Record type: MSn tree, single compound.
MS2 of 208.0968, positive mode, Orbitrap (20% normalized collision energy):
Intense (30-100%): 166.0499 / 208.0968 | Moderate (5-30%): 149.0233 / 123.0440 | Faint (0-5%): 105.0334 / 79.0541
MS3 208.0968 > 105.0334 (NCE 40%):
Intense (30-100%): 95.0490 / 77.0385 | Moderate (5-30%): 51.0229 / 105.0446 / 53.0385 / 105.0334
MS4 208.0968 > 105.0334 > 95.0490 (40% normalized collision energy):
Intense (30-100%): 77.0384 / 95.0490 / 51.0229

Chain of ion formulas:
C11H14NO3+ -(C4H9NO2)-> C7H5O+
Q: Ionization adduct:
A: [M+H]+
Q: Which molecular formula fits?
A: C11H13NO3
Q: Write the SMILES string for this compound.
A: c1cc(C(=O)O)ccc1C(=O)NC(C)C
Q: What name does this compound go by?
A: N-Isopropylterephthalamic acid
